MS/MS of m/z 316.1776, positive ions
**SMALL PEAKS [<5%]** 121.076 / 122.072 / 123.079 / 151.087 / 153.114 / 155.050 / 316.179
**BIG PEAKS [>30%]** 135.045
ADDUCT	[M+H]+
CANDIDATE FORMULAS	C8H23ClFN9O (+1.6 ppm), C16H21N5O2 (+2.5 ppm), C14H26N3O3P (-2.7 ppm), C12H26FNO7 (+3.2 ppm), C10H23F2N5O4 (-4.7 ppm); 11 CHNOPSFCl formulas within 5 ppm
FORMULA	C16H21N5O2
FRAGMENTS	153.114 C7H13N4+; 151.087 C8H11N2O+; 135.045 C8H7O2+
RDBE	9
SMILES	CCOc1ccc(NC(=O)NCc2nccc(N(C)C)n2)cc1
INSTRUMENT	Orbitrap ID-X
COLLISION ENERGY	45% (normalized)
